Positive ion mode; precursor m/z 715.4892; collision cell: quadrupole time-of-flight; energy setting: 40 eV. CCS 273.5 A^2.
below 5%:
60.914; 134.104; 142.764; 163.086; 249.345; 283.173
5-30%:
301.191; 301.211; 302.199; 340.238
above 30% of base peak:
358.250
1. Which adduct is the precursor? [2M+H]+
2. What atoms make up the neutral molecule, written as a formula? C21H31N3O2
3. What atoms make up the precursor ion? C42H63N6O4+
4. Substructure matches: amide; alcohol; tertiary amine; pyridine
5. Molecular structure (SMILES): CCN1CC2(CC(O)C(NC(=O)c3cccnc3C3CC3)C2)C1C(C)C
